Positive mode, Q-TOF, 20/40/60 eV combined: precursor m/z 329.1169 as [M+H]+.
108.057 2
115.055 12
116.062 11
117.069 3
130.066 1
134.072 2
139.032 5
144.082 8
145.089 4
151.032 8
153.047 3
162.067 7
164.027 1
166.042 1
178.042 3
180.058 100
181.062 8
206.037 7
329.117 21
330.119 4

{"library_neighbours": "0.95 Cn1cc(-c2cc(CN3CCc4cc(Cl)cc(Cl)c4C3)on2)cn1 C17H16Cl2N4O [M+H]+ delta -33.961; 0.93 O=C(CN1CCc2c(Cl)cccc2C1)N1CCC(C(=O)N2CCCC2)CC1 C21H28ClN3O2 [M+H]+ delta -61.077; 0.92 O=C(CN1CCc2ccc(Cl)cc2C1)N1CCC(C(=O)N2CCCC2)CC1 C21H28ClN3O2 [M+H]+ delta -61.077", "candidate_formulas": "C13H18FN4O3P (-1.3 ppm), C17H17ClN4O (+1.6 ppm), C16H17N4O2P (+2.2 ppm), C8H18F5N4O2P (+2.7 ppm), C13H21N4O2PS (-8.1 ppm); 68 CHNOPSFCl formulas within 10 ppm", "formula": "C17H17ClN4O", "precursor_ion": "C17H18ClN4O+", "fragments": "180.058 C10H11ClN+; 116.062 C9H8+; 115.055 C9H7+", "rdbe": "11", "groups": "tertiary amine, benzene ring, pyrazole, aryl chloride", "smiles": "Cn1cc(-c2cc(CN3CCc4c(Cl)cccc4C3)on2)cn1", "name": "5-chloro-2-{[3-(1-methyl-1H-pyrazol-4-yl)-1,2-oxazol-5-yl]methyl}-1,2,3,4-tetrahydroisoquinoline"}
